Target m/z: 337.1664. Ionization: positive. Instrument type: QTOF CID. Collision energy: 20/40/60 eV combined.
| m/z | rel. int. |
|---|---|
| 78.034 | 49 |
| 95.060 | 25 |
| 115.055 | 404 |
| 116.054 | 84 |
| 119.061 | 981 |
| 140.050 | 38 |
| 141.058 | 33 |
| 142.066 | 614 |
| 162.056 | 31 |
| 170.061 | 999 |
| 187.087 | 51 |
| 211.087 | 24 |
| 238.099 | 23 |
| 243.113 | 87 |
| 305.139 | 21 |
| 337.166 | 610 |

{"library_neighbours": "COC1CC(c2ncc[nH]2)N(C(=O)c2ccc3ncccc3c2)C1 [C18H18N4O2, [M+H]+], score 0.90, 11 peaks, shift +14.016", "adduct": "[M+H]+", "neutral_mass": "336.1586", "formula": "C19H20N4O2", "fragments": "243.113 C14H15N2O2+, 187.087 C11H11N2O+, 170.061 C11H8NO+, 142.066 C10H8N+, 119.061 C7H7N2+", "smiles": "COC1CC(c2ncc[nH]2)N(C(=O)c2ccc3nccc(C)c3c2)C1"}
